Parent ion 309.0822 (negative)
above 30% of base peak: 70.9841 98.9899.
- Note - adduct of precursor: [M-H]-
- Which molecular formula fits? C16H14N4OS
- Does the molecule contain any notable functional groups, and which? amide, thioether, benzene ring
- What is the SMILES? O=C(Nc1ccccc1)c1ccc(CSc2nnc[nH]2)cc1
- Name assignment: N-phenyl-4-[(4H-1,2,4-triazol-3-ylsulfanyl)methyl]benzamide
- Instrument: Bruker timsTOF Pro 2
- Collision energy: 60 eV
- Collision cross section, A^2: 169.7
